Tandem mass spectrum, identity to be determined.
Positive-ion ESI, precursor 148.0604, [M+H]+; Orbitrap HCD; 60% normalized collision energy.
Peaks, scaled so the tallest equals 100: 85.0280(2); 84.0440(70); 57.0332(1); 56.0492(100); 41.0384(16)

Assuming [M+H]+, what neutral mass results? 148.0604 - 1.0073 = 147.0531 Da.
Exactly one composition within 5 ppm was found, C5H9NO4, at -0.2 ppm and RDBE 2.
Assign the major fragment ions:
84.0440 C4H6NO+, loss of CH4O3
56.0492 C3H6N+, loss of C2H4O4
41.0384 C3H5+, loss of C2H5NO4
Possible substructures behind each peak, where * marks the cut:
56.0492 *CCC(*)N
To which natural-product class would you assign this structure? Amino acids and Peptides; Small peptides
Hit: L-glutamic acid, C5H9NO4, NC(CCC(=O)O)C(=O)O
